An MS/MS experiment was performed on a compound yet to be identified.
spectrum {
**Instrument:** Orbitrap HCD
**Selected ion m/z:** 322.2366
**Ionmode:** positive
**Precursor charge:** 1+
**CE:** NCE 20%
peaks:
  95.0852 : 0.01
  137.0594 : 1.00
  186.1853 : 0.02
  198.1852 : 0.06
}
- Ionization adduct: [M+H]+
- Chemical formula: C19H31NO3
- Determine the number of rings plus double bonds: 5
- Exam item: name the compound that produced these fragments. homodihydrocapsaicin
- 2D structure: C(NC(=O)CCCCCCCC(C)C)c1ccc(O)c(OC)c1
